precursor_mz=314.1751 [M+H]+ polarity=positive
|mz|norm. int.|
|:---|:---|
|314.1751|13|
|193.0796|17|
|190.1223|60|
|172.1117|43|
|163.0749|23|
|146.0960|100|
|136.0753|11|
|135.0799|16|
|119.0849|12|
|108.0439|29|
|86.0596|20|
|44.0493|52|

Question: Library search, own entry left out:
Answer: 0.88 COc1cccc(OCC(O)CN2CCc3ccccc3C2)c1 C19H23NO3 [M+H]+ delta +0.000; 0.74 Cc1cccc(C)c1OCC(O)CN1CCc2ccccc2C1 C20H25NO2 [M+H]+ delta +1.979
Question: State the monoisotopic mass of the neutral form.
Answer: 313.1678
Question: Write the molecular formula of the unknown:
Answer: C19H23NO3
Question: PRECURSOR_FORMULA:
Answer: C19H24NO3+
Question: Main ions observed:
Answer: 190.1223 C12H16NO+, 146.0960 C10H12N+, 44.0493 C2H6N+
Question: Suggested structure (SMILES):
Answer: O=C(COc1ccc(C2CCCCC2)cc1)NCc1ccco1
Question: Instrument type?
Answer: Orbitrap ID-X
Question: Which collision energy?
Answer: NCE 45%
